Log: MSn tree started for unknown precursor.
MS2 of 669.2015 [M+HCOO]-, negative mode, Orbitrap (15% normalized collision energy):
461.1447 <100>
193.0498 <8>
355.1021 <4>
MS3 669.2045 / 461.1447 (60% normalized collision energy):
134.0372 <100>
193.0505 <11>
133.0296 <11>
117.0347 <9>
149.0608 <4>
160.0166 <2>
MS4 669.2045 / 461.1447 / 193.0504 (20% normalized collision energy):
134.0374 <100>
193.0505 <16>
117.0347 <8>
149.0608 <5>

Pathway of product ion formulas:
C30H37O17-, minus C7H12O7 gives C23H25O10-, minus C13H16O6 gives C10H9O4-
Question: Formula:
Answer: C29H36O15
Question: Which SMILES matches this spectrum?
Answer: COc1cc(C=CC(=O)OCc2ccc(OC3OC(CO)C(O)C(O)C3O)cc2)ccc1OC1OC(CO)C(O)C(O)C1O
Question: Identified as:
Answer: Bletilloside A
